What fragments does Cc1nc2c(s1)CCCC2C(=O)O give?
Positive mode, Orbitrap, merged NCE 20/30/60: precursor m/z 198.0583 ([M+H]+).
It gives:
strong (>30%): 152.0528 [C8H10NS+] 111.0263 [C6H7S+]
medium (5-30%): 67.0540 [C5H7+] 198.0583 [C9H12NO2S+] 95.0490
weak (<5%): 44.9792 94.0650 78.0462 58.9949 118.0652 77.0384
